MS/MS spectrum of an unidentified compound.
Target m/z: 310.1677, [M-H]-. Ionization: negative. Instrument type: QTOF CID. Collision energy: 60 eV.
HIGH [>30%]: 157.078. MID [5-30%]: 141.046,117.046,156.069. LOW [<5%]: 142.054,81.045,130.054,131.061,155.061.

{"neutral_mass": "311.1746", "formula": "C17H21N5O", "rdbe": "10", "smiles": "CCn1nc(C)cc1C(=O)NC(C)(C)c1nc2ccccc2[nH]1", "name": "N-[2-(1H-1,3-benzodiazol-2-yl)propan-2-yl]-1-ethyl-3-methyl-1H-pyrazole-5-carboxamide"}
